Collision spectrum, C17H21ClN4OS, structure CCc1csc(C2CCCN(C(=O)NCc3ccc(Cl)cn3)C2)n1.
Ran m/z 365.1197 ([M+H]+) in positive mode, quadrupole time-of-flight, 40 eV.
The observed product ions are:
peakList = [
    (70.0655,0.03),
    (90.0340,0.03),
    (126.0109,1.00),
    (128.0536,0.06),
    (140.0531,0.17),
    (152.0535,0.03),
    (154.0688,0.05),
    (166.0686,0.03),
    (168.0846,0.51),
    (169.0167,0.45),
    (178.0688,0.06),
    (180.0842,0.12),
    (197.1109,0.45),
    (206.0627,0.06),
    (223.0905,0.53)
]
CCS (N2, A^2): 180.8
